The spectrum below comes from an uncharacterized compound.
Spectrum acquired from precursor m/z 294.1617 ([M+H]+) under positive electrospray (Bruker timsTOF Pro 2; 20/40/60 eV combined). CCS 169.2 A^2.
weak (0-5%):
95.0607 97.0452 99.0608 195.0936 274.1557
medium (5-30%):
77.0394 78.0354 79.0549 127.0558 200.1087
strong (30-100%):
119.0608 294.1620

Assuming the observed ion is [M+H]+, M is 294.1617 - 1.0073 = 293.1544 Da.
15 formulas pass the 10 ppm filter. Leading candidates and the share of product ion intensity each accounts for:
C16H24NO2P -0.1 ppm, 95%
C15H20FN3O2 +1.6 ppm, 100%
C13H25FNO3P -4.0 ppm, 99%
C18H19N3O +5.5 ppm, 95%
Fragment-based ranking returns C15H20FN3O2; error = +1.6 ppm, RDBE = 7.
Working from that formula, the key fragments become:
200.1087 C10H15FNO2+, loss of C5H6N2
127.0558 C7H8FO+, loss of C8H13N3O
119.0608 C7H7N2+, loss of C8H14FNO2
99.0608 C6H8F+, loss of C9H13N3O2
95.0607 C5H7N2+, loss of C10H14FNO2
For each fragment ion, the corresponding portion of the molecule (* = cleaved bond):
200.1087 *C(CN(*)C(=O)C(F)=C1CCCC1)OC
127.0558 *C(=O)C(F)=C1CCCC1
99.0608 *C(F)=C1CCCC1
95.0607 *CC(*)c1ncc[nH]1
This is 2-cyclopentylidene-2-fluoro-1-[(4R)-2-(1H-imidazol-2-yl)-4-methoxypyrrolidin-1-yl]ethan-1-one (C15H20FN3O2): COC1CC(c2ncc[nH]2)N(C(=O)C(F)=C2CCCC2)C1
